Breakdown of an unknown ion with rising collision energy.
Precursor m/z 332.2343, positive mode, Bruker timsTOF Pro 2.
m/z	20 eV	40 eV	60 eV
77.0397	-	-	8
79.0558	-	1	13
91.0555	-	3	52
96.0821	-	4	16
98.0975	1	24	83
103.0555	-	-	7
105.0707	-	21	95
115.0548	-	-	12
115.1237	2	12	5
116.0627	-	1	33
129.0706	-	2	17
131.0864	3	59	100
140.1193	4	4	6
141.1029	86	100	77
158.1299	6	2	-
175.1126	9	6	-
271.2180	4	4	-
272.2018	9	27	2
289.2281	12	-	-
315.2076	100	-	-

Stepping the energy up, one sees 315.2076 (C19H27N2O2+) lose its lead to 131.0864 (C10H11+).
Question: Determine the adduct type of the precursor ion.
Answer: [M+H]+
Question: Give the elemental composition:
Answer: C19H29N3O2
Question: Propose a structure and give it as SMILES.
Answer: NC(=O)NCC1CCCCN1C(=O)CCCCc1ccc(C)cc1
Question: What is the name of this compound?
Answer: ({1-[5-(4-methylphenyl)pentanoyl]piperidin-2-yl}methyl)urea
